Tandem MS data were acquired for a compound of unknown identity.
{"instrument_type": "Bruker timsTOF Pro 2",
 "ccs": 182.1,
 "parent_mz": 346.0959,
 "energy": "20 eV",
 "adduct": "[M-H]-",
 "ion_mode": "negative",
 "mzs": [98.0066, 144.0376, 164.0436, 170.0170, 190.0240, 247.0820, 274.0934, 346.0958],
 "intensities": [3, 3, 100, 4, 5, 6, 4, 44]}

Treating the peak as [M-H]- leaves a neutral of 346.0959 + 1.0073 = 347.1032 Da.
Accurate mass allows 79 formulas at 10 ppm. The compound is C13H16F3N5OS (+1.2 ppm, 7 rings plus double bonds).
Product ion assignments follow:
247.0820 C9H10F3N4O-, loss of C4H5NS
190.0240 C6H3F3N3O-, loss of C7H12N2S
170.0170 C6H2F2N3O-, loss of C7H13FN2S
164.0436 C5H5F3N3-, loss of C8H10N2OS
144.0376 C5H4F2N3-, loss of C8H11FN2OS
Substructure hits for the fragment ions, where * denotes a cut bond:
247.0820 *C(C)(C)NC(=O)Nc1cnn(CC(F)(F)F)c1
190.0240 *C(=O)Nc1cnn(CC(F)(F)F)c1
164.0436 *Nc1cnn(CC(F)(F)F)c1
Formula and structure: C13H16F3N5OS; c1(C(C)(C)NC(=O)Nc2cnn(CC(F)(F)F)c2)ncc(C)s1
